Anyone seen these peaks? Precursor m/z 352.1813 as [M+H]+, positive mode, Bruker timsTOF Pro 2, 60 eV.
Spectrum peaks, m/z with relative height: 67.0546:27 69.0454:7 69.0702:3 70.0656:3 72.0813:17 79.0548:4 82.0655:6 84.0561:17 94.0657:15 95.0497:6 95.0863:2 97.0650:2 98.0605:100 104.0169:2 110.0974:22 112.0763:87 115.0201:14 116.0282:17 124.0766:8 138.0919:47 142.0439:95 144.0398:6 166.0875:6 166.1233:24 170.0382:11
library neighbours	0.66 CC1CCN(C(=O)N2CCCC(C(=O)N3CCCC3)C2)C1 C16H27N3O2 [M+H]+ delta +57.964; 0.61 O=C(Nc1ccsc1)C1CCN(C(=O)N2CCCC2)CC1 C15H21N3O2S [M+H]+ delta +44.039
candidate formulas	C16H25N5O2S (+3.2 ppm), C15H27ClF5N (-3.4 ppm), C19H27FNO2P (-6.6 ppm), C16H22FN5O3 (+9.6 ppm); 40 CHNOPSFCl formulas within 10 ppm
formula	C16H25N5O2S
fragments	142.0439 C5H8N3S+, 138.0919 C8H12NO+, 112.0763 C6H10NO+, 98.0605 C5H8NO+, 67.0546 C5H7+
rdbe	7
smiles	CC(Sc1nncn1C)C(=O)NC1CCC(C(=O)N2CCCC2)C1
